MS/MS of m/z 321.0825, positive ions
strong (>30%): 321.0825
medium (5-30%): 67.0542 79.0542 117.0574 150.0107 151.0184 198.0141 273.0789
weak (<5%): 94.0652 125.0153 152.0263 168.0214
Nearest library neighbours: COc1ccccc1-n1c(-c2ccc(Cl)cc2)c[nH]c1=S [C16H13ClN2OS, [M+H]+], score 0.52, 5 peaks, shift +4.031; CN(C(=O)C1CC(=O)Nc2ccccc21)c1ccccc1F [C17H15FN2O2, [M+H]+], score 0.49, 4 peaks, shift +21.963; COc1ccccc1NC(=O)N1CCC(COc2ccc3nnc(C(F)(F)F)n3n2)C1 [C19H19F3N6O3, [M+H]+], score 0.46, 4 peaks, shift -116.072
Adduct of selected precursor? [M+H]+
Which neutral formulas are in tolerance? C16H17ClN2OS (+0.7 ppm), C12H20Cl2F2O3 (-1.7 ppm), C14H19ClFO3P (+2.5 ppm), C8H21ClN4O3S2 (+2.7 ppm), C13H18ClFN2O2S (-2.9 ppm); 37 CHNOPSFCl formulas within 5 ppm
Molecular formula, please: C16H17ClN2OS
Parent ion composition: C16H18ClN2OS+
Putative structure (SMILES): CSc1nc2c(c(=O)n1-c1cccc(Cl)c1C)CCCC2
Exam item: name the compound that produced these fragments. 3-(3-chloro-2-methylphenyl)-2-(methylsulfanyl)-3,4,5,6,7,8-hexahydroquinazolin-4-one
Instrument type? Orbitrap ID-X, MSn scans merged into one pseudo-MS2
Energy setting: stepped or merged NCE 15/20/40/45/60
